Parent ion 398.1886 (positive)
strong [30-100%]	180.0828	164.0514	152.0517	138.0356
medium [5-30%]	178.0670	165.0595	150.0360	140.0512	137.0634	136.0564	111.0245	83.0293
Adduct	[M+H]+
Neutral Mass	397.1802
Candidate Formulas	C16H32ClN3O4S (+2.8 ppm), C22H24FN3O3 (+2.9 ppm), C17H33ClNO5P (+7.1 ppm), C15H29F2N5OS2 (+8.0 ppm), C18H20FN9O (+9.7 ppm); 82 CHNOPSFCl formulas within 10 ppm
Formula	C22H24FN3O3
Fragments	180.0828 C10H11FNO+; 178.0670 C10H9FNO+; 165.0595 C9H8FNO+; 164.0514 C9H7FNO+; 152.0517 C8H7FNO+; 140.0512 C7H7FNO+; 138.0356 C7H5FNO+; 111.0245 C6H4FO+
Groups	amide; aniline nitrogen; benzene ring; aryl fluoride
Smiles	c1(C(=O)NC2CC2)cccc(CNC(=O)CN2CC(C)Oc3c(F)cccc32)c1
Name	N-cyclopropyl-3-{[2-(8-fluoro-2-methyl-3,4-dihydro-2H-1,4-benzoxazin-4-yl)acetamido]methyl}benzamide
Instrument	Bruker timsTOF Pro 2
Collision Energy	60 eV
Ccs	188.8
